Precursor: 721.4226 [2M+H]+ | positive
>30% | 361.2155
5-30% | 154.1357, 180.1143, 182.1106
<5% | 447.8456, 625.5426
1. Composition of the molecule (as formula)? C18H25FN6O
2. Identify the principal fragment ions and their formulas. 154.1357 C8H16N3+
3. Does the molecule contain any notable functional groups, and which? urea; pyridine; pyrrolidine; imidazole; aryl fluoride
4. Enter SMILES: CC(C)Cn1ccnc1CNC(=O)NC1CCN(c2ncccc2F)C1
5. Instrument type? Bruker timsTOF Pro 2
6. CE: 40 eV
7. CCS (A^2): 257.2
